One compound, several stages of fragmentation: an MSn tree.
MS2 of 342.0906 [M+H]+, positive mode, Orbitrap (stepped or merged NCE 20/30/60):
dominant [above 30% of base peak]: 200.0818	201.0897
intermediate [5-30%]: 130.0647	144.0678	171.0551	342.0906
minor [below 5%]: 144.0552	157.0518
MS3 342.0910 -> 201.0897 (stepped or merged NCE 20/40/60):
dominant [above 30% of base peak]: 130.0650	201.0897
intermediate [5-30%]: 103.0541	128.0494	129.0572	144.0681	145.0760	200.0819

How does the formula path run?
C17H16N3O3S+ -(C6H5O2S)-> C11H11N3O+
- State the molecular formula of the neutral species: C17H15N3O3S
- Annotation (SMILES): Cn1nc(-c2ccccc2NS(=O)(=O)c2ccccc2)ccc1=O
